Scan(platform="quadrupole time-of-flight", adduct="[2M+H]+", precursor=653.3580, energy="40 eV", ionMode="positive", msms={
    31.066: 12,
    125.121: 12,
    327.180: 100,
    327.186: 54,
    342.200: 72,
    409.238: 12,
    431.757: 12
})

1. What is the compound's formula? C18H22N4O2
2. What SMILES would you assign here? COc1ccc(C(=O)N2CCN(c3cc(C4CC4)n[nH]3)CC2)cc1
